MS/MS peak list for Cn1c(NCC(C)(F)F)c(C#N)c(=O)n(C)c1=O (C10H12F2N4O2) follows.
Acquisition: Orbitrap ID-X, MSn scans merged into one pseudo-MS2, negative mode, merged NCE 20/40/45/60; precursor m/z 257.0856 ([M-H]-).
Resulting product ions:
# Dominant
64.007 190.062 [C9H8N3O2-] 237.079 [C10H10FN4O2-]
# Intermediate
41.998 [CNO-] 79.030 123.036 133.041 257.086 [C10H11F2N4O2-]
